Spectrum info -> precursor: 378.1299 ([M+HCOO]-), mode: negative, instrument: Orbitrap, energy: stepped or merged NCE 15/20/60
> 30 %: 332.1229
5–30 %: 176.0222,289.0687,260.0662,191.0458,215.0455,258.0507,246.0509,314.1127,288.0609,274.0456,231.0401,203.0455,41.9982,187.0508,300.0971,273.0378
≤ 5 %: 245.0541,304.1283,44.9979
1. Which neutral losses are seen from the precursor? CH2O2 (formic acid from the adduct) to 332.1229
2. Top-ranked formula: C16H19N3O5
3. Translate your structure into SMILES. COC1=Cc2c(nc3n(c2=O)C(C)C(=O)NC3(O)C(C)C)OC=C1
